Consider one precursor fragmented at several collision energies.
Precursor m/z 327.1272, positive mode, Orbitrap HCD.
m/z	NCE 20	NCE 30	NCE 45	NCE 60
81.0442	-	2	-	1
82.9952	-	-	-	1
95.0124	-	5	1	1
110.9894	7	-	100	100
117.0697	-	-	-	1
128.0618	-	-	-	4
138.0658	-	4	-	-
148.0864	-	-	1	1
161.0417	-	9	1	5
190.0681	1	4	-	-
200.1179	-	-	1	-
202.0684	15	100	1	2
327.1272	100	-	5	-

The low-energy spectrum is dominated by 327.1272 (C17H19N4OS+), the high-energy spectrum by 110.9894 (C5H3OS+).
- PRECURSOR_TYPE: [M+H]+
- Annotated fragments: 110.9894 C5H3OS+
- What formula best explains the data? C17H18N4OS
- Please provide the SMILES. C1CN(C(=O)c2ccsc2)CC1c1nc2cccnc2n1CC
- Which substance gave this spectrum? 3-{3-ETHYL-3H-IMIDAZO[4,5-B]PYRIDIN-2-YL}-1-(THIOPHENE-3-CARBONYL)PYRROLIDINE
